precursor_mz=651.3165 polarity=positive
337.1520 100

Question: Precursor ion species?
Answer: [2M+Na]+
Question: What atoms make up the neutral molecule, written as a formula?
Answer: C18H22N2O3
Question: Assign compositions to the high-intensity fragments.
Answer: 337.1520 C18H22N2NaO3+
Question: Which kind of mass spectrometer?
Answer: Bruker timsTOF Pro 2
Question: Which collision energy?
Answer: 60 eV
Question: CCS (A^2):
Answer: 245.9
